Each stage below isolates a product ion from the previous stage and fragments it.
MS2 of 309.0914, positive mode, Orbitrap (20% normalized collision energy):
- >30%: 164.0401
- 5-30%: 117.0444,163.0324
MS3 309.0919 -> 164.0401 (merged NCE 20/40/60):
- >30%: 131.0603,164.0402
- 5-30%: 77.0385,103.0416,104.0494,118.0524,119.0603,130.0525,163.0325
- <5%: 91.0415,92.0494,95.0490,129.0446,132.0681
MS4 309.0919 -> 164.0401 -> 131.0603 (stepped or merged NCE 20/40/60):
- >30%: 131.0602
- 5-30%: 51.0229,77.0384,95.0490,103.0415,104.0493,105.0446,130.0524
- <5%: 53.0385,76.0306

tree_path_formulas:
C15H13N6S+ -(C7H5N4)-> C8H8N2S+ -(HS)-> C8H7N2+
adduct	[M+H]+
formula	C15H12N6S
smiles	Cn1c(Sc2nnnn2-c2ccccc2)nc2ccccc21
name	1-methyl-2-[(1-phenyl-1H-tetraazol-5-yl)sulfanyl]-1H-benzimidazole
